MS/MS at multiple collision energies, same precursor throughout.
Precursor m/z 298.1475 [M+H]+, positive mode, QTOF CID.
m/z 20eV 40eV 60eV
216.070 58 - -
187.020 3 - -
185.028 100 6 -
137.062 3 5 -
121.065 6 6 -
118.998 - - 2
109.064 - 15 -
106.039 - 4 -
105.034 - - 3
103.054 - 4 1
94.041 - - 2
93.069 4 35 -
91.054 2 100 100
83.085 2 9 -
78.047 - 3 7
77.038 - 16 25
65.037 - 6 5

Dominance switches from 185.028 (C8H9O3S+) to 91.054 (C7H7+) across the collision energy range.
1. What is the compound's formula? C15H23NO3S
2. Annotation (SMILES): COc1ccc(C)cc1S(=O)(=O)N(C)C1CCCCC1
